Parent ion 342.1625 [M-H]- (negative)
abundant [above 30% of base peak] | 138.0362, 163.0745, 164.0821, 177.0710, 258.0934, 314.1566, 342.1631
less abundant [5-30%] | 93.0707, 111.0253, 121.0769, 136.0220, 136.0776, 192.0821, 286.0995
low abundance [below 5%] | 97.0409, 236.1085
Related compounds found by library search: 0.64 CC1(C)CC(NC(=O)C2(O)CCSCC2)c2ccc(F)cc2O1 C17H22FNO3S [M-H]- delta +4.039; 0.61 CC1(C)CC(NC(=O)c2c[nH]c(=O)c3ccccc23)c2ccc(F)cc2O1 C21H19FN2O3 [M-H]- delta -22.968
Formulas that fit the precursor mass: C19H22FN3O2 (+0.5 ppm), C10H25N5O8 (-1.6 ppm), C13H29NO7S (+9.6 ppm); 41 CHNOPSFCl formulas within 10 ppm
MolecularFormula: C19H22FN3O2
Which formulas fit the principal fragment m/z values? 314.1566 C19H21FNO2-, 258.0934 C15H13FNO2-, 164.0821 C8H10N3O-, 138.0362 C7H5FNO-, 93.0707 C7H9-
Annotated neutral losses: N2 (nitrogen) to 314.1566
What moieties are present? amide; benzene ring; aryl fluoride; alkyne
Molecular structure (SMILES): C#CCCC1(CCC(=O)NC2CC(C)(C)Oc3cc(F)ccc32)N=N1
Instrument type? Bruker timsTOF Pro 2
Which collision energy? 20 eV
CCS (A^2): 184.3
